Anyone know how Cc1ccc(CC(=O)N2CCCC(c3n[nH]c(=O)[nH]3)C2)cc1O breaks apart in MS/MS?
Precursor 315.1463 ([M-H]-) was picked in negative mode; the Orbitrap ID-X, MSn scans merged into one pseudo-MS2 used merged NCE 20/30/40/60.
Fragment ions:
     peak_mz    Abundance          ion
--------------------------------------
     41.9984           51         CNO-
     98.0360            5     C3H4N3O-
    122.0724            2      C6H8N3-
    167.0936          100    C7H11N4O-
    191.1300            8
    315.1453            5  C16H19N4O3-
